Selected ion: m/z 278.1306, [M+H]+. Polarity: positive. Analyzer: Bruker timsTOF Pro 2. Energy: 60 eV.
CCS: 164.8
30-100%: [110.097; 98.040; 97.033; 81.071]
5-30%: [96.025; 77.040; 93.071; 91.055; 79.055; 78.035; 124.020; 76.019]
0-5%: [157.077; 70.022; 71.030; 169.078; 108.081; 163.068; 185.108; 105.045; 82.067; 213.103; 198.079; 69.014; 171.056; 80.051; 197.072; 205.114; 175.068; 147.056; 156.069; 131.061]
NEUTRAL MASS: 277.1227
FRAGMENTS: 124.020 C6H3FNO+, 110.097 C7H12N+, 98.040 C5H5FN+, 97.033 C5H4FN+, 96.025 C5H3FN+, 91.055 C7H7+, 81.071 C6H9+
FORMULA: C14H16FN3O2
RDBE: 8
SMILES: NC(=O)C1C2CCCC2CN1C(=O)c1ccncc1F
